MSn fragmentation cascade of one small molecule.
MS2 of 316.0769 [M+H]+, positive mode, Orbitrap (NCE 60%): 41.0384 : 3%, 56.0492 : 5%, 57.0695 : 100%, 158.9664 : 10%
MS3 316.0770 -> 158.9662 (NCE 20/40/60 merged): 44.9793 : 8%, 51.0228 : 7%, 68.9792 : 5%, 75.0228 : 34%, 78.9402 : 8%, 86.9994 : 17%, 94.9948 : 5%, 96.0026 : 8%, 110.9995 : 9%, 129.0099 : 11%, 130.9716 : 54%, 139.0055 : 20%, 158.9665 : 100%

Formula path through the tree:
C14H19ClNO3S+ -(C8H15NO2)-> C6H4ClOS+
What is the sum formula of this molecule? C14H18ClNO3S. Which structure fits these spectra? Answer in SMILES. CC(C)(C)C(=O)N1CC(S(=O)(=O)c2ccc(Cl)cc2)C1.
